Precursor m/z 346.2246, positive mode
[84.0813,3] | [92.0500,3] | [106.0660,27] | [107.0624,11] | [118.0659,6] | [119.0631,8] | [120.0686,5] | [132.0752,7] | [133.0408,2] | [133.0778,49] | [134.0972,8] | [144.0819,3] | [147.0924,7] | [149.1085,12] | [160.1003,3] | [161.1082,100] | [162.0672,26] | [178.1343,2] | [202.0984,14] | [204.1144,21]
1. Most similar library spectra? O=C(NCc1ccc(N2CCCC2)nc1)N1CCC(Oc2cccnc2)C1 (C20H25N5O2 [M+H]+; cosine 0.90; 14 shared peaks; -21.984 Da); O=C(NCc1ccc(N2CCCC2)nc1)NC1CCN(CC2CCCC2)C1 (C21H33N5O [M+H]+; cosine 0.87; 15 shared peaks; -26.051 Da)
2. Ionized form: [M+H]+
3. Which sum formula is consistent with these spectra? C18H27N5O2
4. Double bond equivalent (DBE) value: 8
5. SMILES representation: CC(=O)N1CCC(NC(=O)NCc2ccc(N3CCCC3)nc2)CC1
6. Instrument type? Bruker timsTOF Pro 2
7. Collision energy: 60 eV
8. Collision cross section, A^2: 180.2
